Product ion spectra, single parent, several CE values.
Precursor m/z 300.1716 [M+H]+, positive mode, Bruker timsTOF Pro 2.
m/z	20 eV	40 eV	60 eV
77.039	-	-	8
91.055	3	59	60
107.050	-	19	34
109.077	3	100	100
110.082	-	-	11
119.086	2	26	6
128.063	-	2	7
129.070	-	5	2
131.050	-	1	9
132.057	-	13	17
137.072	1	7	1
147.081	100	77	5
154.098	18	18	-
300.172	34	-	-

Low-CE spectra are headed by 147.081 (C10H11O+); high-CE spectra are headed by 109.077 (C6H9N2+).
FORMULA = C17H21N3O2
SMILES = c1ccc2c(c1)OCCCC2NC(=O)C(C)c1ccnn1C
